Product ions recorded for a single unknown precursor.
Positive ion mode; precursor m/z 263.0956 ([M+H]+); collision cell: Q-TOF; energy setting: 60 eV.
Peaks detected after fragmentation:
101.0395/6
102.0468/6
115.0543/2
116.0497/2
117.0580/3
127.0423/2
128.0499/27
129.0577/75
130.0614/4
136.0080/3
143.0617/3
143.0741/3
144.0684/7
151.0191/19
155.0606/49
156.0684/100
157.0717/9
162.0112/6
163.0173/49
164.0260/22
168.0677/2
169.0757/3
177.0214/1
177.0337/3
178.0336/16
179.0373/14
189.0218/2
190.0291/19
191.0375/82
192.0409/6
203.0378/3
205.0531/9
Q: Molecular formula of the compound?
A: C14H15ClN2O
Q: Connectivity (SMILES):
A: OC1CCN(c2ccnc3cc(Cl)ccc23)CC1
